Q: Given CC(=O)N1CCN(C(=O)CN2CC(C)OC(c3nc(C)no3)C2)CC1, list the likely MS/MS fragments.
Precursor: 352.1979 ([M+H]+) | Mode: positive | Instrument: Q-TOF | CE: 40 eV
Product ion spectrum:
m/z	height	annotation
69.046	8	C3H5N2+
83.025	2	C3H3N2O+
84.082	4	C5H10N+
111.056	9	C5H7N2O+
112.076	42	C6H10NO+
196.108	100	C9H14N3O2+
